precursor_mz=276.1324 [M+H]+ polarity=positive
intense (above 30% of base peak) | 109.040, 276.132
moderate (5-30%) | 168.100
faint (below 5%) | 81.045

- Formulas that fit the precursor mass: C12H16F3N3O (+2.1 ppm), C10H13N9O (+3.0 ppm), C9H17N5O5 (+7.8 ppm); 15 CHNOPSFCl formulas within 10 ppm
- Assigned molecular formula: C12H16F3N3O
- How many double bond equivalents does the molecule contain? 5
- Can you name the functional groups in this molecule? amide; piperidine; pyrazole; trifluoromethyl
- Connectivity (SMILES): Cc1c[nH]nc1C(=O)N1CCC(CC(F)(F)F)CC1
- Instrument: Bruker timsTOF Pro 2
- CE: 20/40/60 eV combined
- Collision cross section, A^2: 159.6
